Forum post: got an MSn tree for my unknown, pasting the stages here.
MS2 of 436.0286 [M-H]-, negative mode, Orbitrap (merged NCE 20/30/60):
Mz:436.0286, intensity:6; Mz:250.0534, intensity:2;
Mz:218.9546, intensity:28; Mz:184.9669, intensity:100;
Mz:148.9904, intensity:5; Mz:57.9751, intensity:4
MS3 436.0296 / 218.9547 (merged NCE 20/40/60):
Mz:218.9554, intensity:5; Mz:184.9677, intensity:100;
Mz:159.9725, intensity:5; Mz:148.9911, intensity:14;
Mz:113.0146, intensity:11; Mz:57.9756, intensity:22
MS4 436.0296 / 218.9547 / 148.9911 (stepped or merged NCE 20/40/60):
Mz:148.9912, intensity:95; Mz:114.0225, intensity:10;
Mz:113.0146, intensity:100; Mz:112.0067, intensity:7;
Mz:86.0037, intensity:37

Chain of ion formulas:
C19H16Cl2N3O3S-, minus C12H11NO3 gives C7H5Cl2N2S-, minus ClH3S gives C7H2ClN2-
Formula	C19H17Cl2N3O3S
Smiles	CCOc1ccc(NC(=O)C2CC(=O)N=C(Nc3ccc(Cl)c(Cl)c3)S2)cc1
